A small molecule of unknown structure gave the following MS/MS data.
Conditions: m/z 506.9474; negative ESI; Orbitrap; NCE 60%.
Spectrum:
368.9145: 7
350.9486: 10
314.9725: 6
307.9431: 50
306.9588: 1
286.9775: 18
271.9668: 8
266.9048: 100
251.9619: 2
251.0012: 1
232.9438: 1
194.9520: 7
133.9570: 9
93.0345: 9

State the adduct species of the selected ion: [M-H]-
Which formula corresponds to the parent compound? C22H12Cl4N2O4
Q: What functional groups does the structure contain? ketone; phenol; benzene ring; aryl chloride
Compound: Marinopyrrole A
2D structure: O=C(c1ccccc1O)c1[nH]c(Cl)c(Cl)c1-n1c(C(=O)c2ccccc2O)cc(Cl)c1Cl
